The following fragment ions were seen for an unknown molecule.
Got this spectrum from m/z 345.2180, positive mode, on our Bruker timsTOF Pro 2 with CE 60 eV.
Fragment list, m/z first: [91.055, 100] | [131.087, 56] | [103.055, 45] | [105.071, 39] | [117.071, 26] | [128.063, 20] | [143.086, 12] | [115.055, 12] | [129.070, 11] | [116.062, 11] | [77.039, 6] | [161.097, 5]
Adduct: [M+H]+
Formula: C20H28N2O3
Smiles: O=C(CCNC(=O)C1(c2ccccc2)CCOCC1)NC1CCCC1
